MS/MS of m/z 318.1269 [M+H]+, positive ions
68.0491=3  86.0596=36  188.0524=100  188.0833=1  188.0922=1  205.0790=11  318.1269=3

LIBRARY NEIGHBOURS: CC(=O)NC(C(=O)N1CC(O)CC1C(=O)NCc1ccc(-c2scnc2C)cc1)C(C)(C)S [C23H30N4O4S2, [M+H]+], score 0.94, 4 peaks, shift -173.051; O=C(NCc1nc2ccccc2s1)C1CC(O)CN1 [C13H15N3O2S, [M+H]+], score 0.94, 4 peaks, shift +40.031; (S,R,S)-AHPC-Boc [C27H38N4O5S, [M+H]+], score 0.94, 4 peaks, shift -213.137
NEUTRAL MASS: 317.1198
FORMULA: C16H19N3O2S
PRECURSOR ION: C16H20N3O2S+
SMILES: Cc1ncsc1-c1ccc(CNC(=O)C2CC(O)CN2)cc1
INSTRUMENT: Orbitrap ID-X
COLLISION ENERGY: 30% (normalized)
